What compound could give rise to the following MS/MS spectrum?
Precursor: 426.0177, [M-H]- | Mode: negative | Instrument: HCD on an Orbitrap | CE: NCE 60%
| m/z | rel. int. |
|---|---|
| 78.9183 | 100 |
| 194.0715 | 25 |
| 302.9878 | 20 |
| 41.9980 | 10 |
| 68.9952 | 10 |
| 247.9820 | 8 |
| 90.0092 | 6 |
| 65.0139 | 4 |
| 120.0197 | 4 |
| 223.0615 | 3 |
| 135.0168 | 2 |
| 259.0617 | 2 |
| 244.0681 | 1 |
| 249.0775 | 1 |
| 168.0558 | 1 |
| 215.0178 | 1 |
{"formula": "C16H13BrF3N5O", "groups": "amide, nitrile, benzene ring, pyrazole, trifluoromethyl, aryl bromide", "smiles": "N#CCNC(=O)c1nn2c(c1Br)NC(c1ccccc1)CC2C(F)(F)F"}
